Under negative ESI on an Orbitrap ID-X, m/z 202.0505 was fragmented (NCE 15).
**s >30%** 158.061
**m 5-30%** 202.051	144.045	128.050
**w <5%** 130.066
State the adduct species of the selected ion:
[M-H]-
Formulas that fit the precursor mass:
C9H11F2NS (-1.2 ppm), C6H10ClN5O (+1.9 ppm), C11H9NO3 (-2.3 ppm), C5H10N5O2P (+2.8 ppm), C6H9F4NO2 (+4.1 ppm)
Identify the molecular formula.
C11H9NO3
Molecule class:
Quinolines and derivatives / Quinoline carboxylic acids
What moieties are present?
carboxylic acid; methoxy; benzene ring; pyridine
Proposed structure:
COc1ccc2nccc(C(=O)O)c2c1
Library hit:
Quininic acid
Producer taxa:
Abutilon theophrasti
